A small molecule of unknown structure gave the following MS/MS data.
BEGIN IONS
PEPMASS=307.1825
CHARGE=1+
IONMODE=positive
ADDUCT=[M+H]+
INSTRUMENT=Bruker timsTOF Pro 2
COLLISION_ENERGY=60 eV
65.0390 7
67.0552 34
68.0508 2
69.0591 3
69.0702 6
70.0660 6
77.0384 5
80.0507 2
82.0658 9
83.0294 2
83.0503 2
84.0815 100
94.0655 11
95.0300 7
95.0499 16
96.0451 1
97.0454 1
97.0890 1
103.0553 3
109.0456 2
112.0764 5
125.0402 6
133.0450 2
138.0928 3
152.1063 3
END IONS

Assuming [M+H]+, subtracting the adduct gives 307.1825 - 1.0073 = 306.1752 Da for the neutral.
Accurate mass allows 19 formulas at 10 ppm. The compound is C17H23FN2O2 (+2.8 ppm, 7 rings plus double bonds).
Can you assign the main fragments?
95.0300 C6H4F+, loss of C11H20N2O2
94.0655 C6H8N+, loss of C11H16FNO2
84.0815 C5H10N+, loss of C12H14FNO2; tetrahydropyridinium (piperidine type)
82.0658 C5H8N+, loss of C12H16FNO2
67.0552 C5H7+, loss of C12H17FN2O2
Fragment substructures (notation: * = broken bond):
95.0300 *c1ccc(F)cc1
84.0815 *C1CCCC1N
82.0658 *C1CCCC1N
67.0552 *C1CCCC1*
Match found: C17H23FN2O2 / Fc1ccc(OC2CCN(C(=O)C3CCCC3N)CC2)cc1
